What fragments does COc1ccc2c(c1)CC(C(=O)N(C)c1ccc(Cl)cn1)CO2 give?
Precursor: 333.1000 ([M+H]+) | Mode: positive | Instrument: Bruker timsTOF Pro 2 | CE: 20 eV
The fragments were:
[
135.081	4 (C9H11O+)
143.038	90 (C6H8ClN2+)
163.076	100 (C10H11O2+)
191.071	6 (C11H11O3+)
197.050	3
204.103	14 (C12H14NO2+)
209.049	2 (C10H10ClN2O+)
315.092	7 (C17H16ClN2O2+)
333.101	73 (C17H18ClN2O3+)
]
